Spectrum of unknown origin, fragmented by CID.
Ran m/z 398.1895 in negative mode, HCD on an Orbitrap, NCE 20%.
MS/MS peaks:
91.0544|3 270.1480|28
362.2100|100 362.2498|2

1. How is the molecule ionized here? [M+Cl]-
2. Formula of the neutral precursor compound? C24H29NO2
3. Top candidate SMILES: CC1(C)CC(=O)C2=C(C1)NC1=C(C(=O)CC(C)(C)C1)C2Cc1ccccc1
